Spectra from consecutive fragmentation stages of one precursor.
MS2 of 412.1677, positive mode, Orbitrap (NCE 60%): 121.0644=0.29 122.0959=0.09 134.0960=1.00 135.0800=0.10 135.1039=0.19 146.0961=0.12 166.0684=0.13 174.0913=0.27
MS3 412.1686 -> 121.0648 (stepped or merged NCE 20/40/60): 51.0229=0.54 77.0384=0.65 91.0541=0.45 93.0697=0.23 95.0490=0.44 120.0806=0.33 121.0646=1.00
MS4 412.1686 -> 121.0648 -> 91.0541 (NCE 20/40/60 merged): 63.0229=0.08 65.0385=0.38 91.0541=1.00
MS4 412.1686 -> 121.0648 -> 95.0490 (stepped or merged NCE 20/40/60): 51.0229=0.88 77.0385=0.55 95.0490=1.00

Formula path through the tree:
C22H26N3O3S+ -(C14H17N3O2S)-> C8H9O+ -(CH2O)-> C7H7+
C22H26N3O3S+ -(C14H17N3O2S)-> C8H9O+ -(C2H2)-> C6H7O+
Which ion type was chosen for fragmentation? [M+H]+. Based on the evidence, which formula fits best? C22H25N3O3S. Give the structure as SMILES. Cc1cc(C)c(NC(=O)CSc2nnc(COc3c(C)cccc3C)o2)c(C)c1.
